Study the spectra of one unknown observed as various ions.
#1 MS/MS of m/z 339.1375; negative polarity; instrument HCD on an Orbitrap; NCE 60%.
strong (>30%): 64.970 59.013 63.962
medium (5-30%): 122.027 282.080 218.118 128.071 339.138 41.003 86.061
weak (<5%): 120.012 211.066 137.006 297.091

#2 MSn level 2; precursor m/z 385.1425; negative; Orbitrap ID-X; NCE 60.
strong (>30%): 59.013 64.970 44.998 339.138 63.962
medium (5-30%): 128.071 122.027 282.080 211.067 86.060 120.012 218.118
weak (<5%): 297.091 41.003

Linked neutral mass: 340.1448 from 339.1375 as [M-H]-; 340.1443 from 385.1425 as [M+HCOO]-
{"formula": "C16H24N2O4S", "fragments": "from the [M-H]- precursor, 282.080 C13H16NO4S-; 218.118 C13H16NO2-; 122.027 C3H8NO2S-; 64.970 HO2S-; 63.962 O2S-", "smiles": "c1cc(S(=O)(=O)NCCC)ccc1CCC(=O)N1CCOCC1"}
